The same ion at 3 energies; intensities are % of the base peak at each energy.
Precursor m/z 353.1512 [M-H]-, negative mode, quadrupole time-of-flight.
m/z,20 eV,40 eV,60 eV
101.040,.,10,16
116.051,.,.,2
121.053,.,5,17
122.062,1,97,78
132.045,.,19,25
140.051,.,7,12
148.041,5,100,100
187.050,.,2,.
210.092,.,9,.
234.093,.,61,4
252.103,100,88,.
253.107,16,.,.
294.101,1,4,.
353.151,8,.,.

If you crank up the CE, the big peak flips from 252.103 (C16H14NO2-) to 148.041 (C8H6NO2-).
1. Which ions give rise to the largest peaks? 252.103 C16H14NO2-, 234.093 C16H12NO-, 148.041 C8H6NO2-, 140.051 C10H6N-, 132.045 C8H6NO-, 122.062 C7H8NO-, 121.053 C7H7NO-, 101.040 C8H5-
2. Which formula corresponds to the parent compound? C20H22N2O4
3. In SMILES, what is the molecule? Cc1ccc(O)c(NC(=O)C(Cc2ccccc2)N2CCCOC2=O)c1
